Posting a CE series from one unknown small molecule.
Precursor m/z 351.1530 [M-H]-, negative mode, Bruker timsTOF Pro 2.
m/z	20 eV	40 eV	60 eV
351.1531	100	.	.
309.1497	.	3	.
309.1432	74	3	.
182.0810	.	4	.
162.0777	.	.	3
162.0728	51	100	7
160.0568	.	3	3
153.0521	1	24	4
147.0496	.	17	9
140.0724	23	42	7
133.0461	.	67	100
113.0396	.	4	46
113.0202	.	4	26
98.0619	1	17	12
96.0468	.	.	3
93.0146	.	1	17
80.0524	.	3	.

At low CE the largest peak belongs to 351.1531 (C18H21F2N2O3-); by high CE, 133.0461 (C9H6F-) is largest.
Fragments: 309.1432 C16H19F2N2O2-, 162.0728 C10H9FN-, 153.0521 C9H7F2-, 133.0461 C9H6F-, 113.0396 C9H5-, 113.0202 C6H3F2-, 98.0619 C5H8NO-, 93.0146 C6H2F-
Formula: C18H22F2N2O3
Name: 1-acetyl-N-{[1-(2,4-difluorophenyl)cyclopropyl]methyl}-3-hydroxypiperidine-3-carboxamide
Smiles: CC(=O)N1CCCC(O)(C(=O)NCC2(c3ccc(F)cc3F)CC2)C1
